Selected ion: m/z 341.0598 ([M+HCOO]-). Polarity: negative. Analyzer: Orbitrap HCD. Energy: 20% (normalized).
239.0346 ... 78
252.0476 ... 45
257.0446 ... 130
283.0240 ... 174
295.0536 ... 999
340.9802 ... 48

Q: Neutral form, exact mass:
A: 296.0620
Q: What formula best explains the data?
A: C10H11F3N2O5
Q: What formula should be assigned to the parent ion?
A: C11H12F3N2O7-
Q: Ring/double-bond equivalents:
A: 5
